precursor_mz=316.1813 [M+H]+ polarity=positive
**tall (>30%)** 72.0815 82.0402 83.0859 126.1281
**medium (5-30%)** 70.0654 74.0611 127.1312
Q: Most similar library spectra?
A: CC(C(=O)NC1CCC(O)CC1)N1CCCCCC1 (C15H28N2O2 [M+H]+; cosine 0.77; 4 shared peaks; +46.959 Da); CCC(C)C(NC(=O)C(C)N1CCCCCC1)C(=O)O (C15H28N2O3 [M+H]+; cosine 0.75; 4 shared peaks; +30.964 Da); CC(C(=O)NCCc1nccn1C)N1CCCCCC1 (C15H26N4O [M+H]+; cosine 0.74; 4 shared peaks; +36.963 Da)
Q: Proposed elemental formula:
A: C13H25N5O2S
Q: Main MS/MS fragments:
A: 126.1281 C8H16N+; 82.0402 C3H4N3+; 72.0815 C4H10N+
Q: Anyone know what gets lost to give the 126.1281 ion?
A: C5H10N4O2S
Q: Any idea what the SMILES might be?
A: CN(C)CCN(C1CCCCC1)S(=O)(=O)c1cnnn1C
Q: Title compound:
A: N-cyclohexyl-N-[2-(dimethylamino)ethyl]-1-methyl-1H-1,2,3-triazole-5-sulfonamide
Q: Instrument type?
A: Bruker timsTOF Pro 2
Q: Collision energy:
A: 60 eV
